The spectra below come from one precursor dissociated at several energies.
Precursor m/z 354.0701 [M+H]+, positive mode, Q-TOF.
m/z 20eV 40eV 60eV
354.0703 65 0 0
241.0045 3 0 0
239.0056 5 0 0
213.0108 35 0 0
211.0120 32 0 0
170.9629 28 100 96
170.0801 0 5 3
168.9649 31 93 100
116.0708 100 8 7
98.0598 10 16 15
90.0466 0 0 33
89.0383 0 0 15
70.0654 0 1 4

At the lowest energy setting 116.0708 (C5H10NO2+) is the base peak; at the highest, 168.9649 (C7H6Br+) is.
fragments	211.0120 C10H12Br+, 168.9649 C7H6Br+, 116.0708 C5H10NO2+, 98.0598 C5H8NO+, 90.0466 C7H6+, 89.0383 C7H5+
formula	C16H20BrNO3
smiles	CCC(Cc1ccccc1Br)C(=O)N1CCC(C(=O)O)C1
name	1-{2-[(2-bromophenyl)methyl]butanoyl}pyrrolidine-3-carboxylic acid
